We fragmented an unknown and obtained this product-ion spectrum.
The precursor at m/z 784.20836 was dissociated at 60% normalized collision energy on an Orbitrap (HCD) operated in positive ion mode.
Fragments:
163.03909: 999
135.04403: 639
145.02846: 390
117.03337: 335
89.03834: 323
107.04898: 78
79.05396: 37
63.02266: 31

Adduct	[M+NH4]+
Formula	C37H34O18
Smiles	CC(C)C(=O)OC(C(=O)O)C(OC(=O)C=Cc1ccc(O)c(O)c1)C(OC(=O)C=Cc1ccc(O)c(O)c1)C(OC(=O)C=Cc1ccc(O)c(O)c1)C(=O)O
